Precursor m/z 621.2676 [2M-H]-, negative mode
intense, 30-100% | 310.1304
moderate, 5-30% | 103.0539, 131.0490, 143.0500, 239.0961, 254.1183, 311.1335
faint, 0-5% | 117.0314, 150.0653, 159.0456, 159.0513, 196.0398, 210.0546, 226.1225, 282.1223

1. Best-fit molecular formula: C16H17N5O2
2. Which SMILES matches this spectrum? Cc1c(C(=O)N2CCCC(c3nnn[nH]3)C2)oc2ccccc12
3. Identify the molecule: 1-(3-methyl-1-benzofuran-2-carbonyl)-3-(1H-1,2,3,4-tetrazol-5-yl)piperidine
4. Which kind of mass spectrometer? Bruker timsTOF Pro 2
5. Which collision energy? 60 eV
6. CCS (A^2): 234.3
